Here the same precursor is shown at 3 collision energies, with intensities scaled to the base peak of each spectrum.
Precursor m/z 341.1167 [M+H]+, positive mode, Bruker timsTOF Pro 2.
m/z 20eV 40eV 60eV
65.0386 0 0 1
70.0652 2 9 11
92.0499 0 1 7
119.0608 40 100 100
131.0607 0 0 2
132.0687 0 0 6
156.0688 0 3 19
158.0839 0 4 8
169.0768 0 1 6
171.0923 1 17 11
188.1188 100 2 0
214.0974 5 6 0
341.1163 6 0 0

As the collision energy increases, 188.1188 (C11H14N3+) gives way to 119.0608 (C7H7N2+) as the dominant ion.
formula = C18H17ClN4O
name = 2-(1H-1,3-benzodiazol-2-yl)-N-(4-chlorophenyl)pyrrolidine-1-carboxamide
smiles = O=C(Nc1ccc(Cl)cc1)N1CCCC1c1nc2ccccc2[nH]1
